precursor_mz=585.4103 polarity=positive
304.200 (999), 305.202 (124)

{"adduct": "[2M+Na]+", "formula": "C15H27N3O2", "precursor_ion": "C30H54N6NaO4+", "fragments": "304.200 C15H27N3NaO2+", "instrument": "Bruker timsTOF Pro 2", "collision_energy": "20 eV", "ccs": "238.8"}
